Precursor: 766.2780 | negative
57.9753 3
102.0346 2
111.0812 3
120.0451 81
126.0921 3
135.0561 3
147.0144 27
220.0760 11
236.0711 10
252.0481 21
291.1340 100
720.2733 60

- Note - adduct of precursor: [M+HCOO]-
- What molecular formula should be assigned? C41H43N3O7S
- Precursor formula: C42H44N3O9S-
- Annotated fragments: 720.2733 C41H42N3O7S-, 291.1340 C15H19N2O4-, 147.0144 C8H5NS-, 126.0921 C7H12NO-, 120.0451 C7H6NO-
- Likely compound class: Oxazoles
- Proper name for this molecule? Tubacin
- SMILES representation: O=C(CCCCCCC(=O)Nc1ccc(C2OC(CSc3nc(-c4ccccc4)c(-c4ccccc4)o3)CC(c3ccc(CO)cc3)O2)cc1)NO
- Instrument: Orbitrap ID-X
- Which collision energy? merged NCE 15/20/60
